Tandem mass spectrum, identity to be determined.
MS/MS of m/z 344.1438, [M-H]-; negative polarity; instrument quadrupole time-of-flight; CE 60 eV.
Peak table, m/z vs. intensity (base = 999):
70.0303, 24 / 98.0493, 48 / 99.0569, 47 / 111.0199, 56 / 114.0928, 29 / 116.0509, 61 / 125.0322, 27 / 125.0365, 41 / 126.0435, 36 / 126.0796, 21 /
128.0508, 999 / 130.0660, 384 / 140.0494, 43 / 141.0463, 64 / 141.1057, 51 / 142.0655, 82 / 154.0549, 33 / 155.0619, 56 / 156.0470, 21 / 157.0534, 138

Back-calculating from [M-H]-, 344.1438 + 1.0073 yields a neutral mass of 345.1511 Da.
Accurate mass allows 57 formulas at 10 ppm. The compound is C18H23N3O2S (-0.1 ppm, 9 rings plus double bonds).
Observed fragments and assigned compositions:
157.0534 C10H7NO-, loss of C8H15N2OS
155.0619 C10H7N2-, loss of C8H15NO2S
154.0549 C10H6N2-, loss of C8H16NO2S
141.0463 C9H5N2-, loss of C9H17NO2S
130.0660 C9H8N-, loss of C9H14N2O2S
128.0508 C9H6N-, loss of C9H16N2O2S
116.0509 C8H6N-, loss of C10H16N2O2S
Fragmentation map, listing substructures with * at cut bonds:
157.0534 *C(=O)Cc1c[nH]c2ccccc12
130.0660 *Cc1c[nH]c2ccccc12
128.0508 *Cc1c[nH]c2ccccc12
116.0509 *c1c[nH]c2ccccc12
Note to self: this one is CC(C)N(C)C(=O)C1CSCN1C(=O)Cc1c[nH]c2ccccc12, C18H23N3O2S.
